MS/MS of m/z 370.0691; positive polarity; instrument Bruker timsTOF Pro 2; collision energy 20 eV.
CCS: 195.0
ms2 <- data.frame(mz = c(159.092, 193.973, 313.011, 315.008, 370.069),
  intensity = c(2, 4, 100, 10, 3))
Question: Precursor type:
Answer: [M+H]+
Question: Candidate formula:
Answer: C18H15N3O2S2
Question: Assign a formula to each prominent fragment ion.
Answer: 313.011 C15H9N2O2S2+; 193.973 C8H4NOS2+
Question: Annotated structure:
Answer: O=C(NC1CC1)c1cccc(NC(=O)c2csc(-c3cccs3)n2)c1
